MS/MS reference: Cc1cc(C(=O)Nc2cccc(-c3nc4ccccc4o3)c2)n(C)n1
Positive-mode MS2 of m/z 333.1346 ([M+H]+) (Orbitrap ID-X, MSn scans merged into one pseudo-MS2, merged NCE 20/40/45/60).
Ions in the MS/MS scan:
333.1343[1000]
97.0759[742]
237.0659[734]
65.0385[345]
123.0551[293]
209.0710[154]
56.0494[115]
194.0600[111]
54.0337[107]
182.0600[76]
93.0334[75]
42.0338[67]
